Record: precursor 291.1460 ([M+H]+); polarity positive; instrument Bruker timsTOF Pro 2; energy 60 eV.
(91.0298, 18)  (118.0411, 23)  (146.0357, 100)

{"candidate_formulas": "C14H18N4O3 (+2.9 ppm), C8H20F2N4O5 (-5.0 ppm), C9H19ClN8O (+5.8 ppm), C14H18F4N2 (-6.5 ppm); 19 CHNOPSFCl formulas within 10 ppm", "formula": "C14H18N4O3", "fragments": "146.0357 C7H4N3O+, 118.0411 C6H4N3+", "smiles": "O=C(OCC)C(C)C(C)NC(=O)c1cc2ncccn2n1"}
